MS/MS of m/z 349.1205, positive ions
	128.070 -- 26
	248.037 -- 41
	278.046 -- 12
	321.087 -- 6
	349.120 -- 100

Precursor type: [M+H]+. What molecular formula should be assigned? C17H20N2O4S. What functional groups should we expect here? amide, alcohol, benzene ring, pyrrolidine. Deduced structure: Cc1ccc(S(=O)(=O)n2ccc(C(=O)N3CCC(CO)C3)c2)cc1. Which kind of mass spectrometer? Orbitrap ID-X. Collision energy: 20% (normalized).
